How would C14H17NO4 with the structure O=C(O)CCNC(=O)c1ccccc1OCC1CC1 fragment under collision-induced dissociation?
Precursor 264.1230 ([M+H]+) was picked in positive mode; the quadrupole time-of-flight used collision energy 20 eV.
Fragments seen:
strong (>30%): 121.029 [C7H5O2+] 175.076 [C11H11O2+] 147.081 [C10H11O+]
medium (5-30%): 192.065 [C10H10NO3+] 144.102 210.076 [C10H12NO4+] 90.056 [C3H8NO2+] 150.055 [C8H8NO2+]
Ion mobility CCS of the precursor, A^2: 159.1
